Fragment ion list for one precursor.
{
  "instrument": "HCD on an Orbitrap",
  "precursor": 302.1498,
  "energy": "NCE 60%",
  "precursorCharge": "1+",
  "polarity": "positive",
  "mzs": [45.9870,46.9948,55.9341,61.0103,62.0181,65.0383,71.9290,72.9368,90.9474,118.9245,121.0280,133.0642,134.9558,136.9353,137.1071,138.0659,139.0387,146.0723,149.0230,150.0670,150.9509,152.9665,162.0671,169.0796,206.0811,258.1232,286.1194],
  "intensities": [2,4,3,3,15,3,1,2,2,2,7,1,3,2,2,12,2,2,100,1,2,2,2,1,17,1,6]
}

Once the [M+H]+ adduct is accounted for, M = 302.1498 - 1.0073 = 301.1425 Da.
15 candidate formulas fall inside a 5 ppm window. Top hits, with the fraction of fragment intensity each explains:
C14H21F2N3S +0.3 ppm, 77%
C16H19N3O3 -0.4 ppm, 78%
C11H20ClN7O +2.4 ppm, 75%
Tied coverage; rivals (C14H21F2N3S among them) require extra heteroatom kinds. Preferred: C16H19N3O3, -0.4 ppm, RDBE 9.
Fragments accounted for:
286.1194 C15H16N3O3+, loss of CH4
206.0811 C11H12NO3+, loss of C5H8N2
149.0230 C8H5O3+, loss of C8H15N3
121.0280 C7H5O2+, loss of C9H15N3O
Record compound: N-[2-(3,5-dimethyl-1H-pyrazol-1-yl)-1-methylethyl]-1,3-benzodioxole-5-carboxamide [C16H19N3O3] Cc1cc(C)n(CC(C)NC(=O)c2ccc3c(c2)OCO3)n1
